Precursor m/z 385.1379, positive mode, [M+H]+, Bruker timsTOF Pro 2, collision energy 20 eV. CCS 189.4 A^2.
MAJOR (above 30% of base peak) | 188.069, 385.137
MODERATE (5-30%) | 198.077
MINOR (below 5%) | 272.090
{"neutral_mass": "384.1297", "formula": "C18H19F3N2O4", "rdbe": "9", "smiles": "CN1C(=O)CC(C(=O)N2CCC(C(=O)O)C2)C1c1ccc(C(F)(F)F)cc1"}
